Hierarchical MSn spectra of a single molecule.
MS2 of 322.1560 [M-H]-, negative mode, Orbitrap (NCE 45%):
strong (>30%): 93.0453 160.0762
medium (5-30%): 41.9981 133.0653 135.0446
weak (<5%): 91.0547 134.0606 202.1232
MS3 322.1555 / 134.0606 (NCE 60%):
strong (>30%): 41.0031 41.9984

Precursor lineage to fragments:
C19H20N3O2-, minus C11H12N2O gives C8H8NO-
1. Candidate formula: C19H21N3O2
2. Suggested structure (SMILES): Cc1ccc(C(=O)N2CCCC(C(=O)Nc3ccncc3)C2)cc1
